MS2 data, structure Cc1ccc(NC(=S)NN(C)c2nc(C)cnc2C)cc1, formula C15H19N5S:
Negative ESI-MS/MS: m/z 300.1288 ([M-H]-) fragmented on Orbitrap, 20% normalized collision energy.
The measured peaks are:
163.0326:999[C8H7N2S-] 266.1399:661 131.0607:472 300.1272:397[C15H18N5S-] 136.0222:22[C7H6NS-]
